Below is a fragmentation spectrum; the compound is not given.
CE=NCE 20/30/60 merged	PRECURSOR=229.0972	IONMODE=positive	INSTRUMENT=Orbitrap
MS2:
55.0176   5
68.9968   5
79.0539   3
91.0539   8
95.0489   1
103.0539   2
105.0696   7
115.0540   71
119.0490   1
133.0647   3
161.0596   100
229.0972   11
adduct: [M+H]+
formula: C13H12N2O2
class: Cinnamic acids
smiles: O=C(O)C=Cc1ccc(Cn2ccnc2)cc1
name: ozagrel
